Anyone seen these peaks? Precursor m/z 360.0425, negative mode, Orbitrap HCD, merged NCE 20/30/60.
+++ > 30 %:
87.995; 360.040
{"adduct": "[M-H]-", "candidate_formulas": "C16H13Cl2N5O (+0.2 ppm), C10H19NO9S2 (-1.0 ppm), C11H18ClFNO7P (+1.2 ppm), C19H11ClF3NO (+4.6 ppm), C11H21ClNO6PS (-5.0 ppm); 69 CHNOPSFCl formulas within 5 ppm", "formula": "C16H13Cl2N5O", "precursor_ion": "C16H12Cl2N5O-", "smiles": "c12cccc(C)c1nc(Cl)c(C=NNC(=O)c1c(Cl)cnn1C)c2"}
